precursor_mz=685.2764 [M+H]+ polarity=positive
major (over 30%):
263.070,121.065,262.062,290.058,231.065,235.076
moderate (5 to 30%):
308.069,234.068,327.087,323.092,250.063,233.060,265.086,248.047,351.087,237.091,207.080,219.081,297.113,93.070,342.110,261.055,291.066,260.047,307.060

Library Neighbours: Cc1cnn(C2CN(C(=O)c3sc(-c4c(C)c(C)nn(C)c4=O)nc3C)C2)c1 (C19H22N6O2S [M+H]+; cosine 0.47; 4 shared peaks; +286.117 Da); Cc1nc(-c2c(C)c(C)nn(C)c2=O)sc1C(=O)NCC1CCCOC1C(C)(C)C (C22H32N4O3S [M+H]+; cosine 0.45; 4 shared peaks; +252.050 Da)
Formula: C38H40N2O10
Precursor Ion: C38H41N2O10+
Fragments: 263.070 C17H11O3+, 262.062 C17H10O3+, 121.065 C8H9O+
Instrument: Orbitrap ID-X
Collision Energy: 60% (normalized)
